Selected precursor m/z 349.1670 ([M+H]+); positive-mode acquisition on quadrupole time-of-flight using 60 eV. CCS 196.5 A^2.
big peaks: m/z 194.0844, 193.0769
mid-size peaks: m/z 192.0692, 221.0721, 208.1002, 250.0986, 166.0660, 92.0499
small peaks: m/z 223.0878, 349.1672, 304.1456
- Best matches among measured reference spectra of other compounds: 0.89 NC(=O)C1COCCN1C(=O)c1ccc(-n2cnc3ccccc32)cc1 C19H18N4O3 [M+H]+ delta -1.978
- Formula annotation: C20H20N4O2
- Chemical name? 1-[4-(1H-1,3-benzodiazol-1-yl)benzoyl]piperidine-4-carboxamide
- Report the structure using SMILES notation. NC(=O)C1CCN(C(=O)c2ccc(-n3cnc4ccccc43)cc2)CC1
